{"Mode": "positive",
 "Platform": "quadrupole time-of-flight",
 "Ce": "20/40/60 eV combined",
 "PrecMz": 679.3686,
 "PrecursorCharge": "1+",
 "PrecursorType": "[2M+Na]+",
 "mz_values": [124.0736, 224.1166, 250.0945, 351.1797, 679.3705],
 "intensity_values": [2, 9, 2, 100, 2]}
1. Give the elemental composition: C18H24N4O2
2. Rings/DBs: 9
3. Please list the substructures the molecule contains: urea; benzene ring; pyrazole
4. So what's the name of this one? 3-[1-(3,5-dimethylphenyl)-5-methyl-1H-pyrazol-3-yl]-1-[(oxolan-2-yl)methyl]urea
5. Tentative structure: Cc1cc(C)cc(-n2nc(NC(=O)NCC3CCCO3)cc2C)c1
